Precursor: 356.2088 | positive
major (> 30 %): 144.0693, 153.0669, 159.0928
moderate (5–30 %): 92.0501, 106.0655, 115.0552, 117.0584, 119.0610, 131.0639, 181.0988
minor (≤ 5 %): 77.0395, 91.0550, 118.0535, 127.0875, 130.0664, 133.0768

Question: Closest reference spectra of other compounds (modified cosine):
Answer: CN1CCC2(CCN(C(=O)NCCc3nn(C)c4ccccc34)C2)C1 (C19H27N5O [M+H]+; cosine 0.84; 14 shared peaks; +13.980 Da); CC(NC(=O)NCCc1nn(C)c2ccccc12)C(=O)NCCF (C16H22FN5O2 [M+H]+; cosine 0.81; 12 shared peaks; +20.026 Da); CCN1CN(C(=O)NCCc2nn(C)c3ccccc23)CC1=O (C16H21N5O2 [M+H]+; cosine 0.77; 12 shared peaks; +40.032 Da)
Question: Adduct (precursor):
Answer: [M+H]+
Question: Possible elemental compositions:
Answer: C16H34FNO2S2 (+0.1 ppm), C19H25N5O2 (+2.0 ppm), C14H26ClN9 (+4.4 ppm), C16H26F5N3 (-8.9 ppm); 33 CHNOPSFCl formulas within 10 ppm
Question: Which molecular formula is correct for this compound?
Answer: C19H25N5O2
Question: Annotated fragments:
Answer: 181.0988 C9H13N2O2+; 159.0928 C10H11N2+; 153.0669 C7H9N2O2+; 144.0693 C9H8N2+; 130.0664 C9H8N+; 119.0610 C7H7N2+; 106.0655 C7H8N+; 92.0501 C6H6N+
Question: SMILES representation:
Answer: Cn1nc(CCNC(=O)N2CC(NC(=O)C3CCC3)C2)c2ccccc21
Question: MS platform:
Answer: Bruker timsTOF Pro 2
Question: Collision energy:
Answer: 60 eV
Question: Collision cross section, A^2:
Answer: 181.4
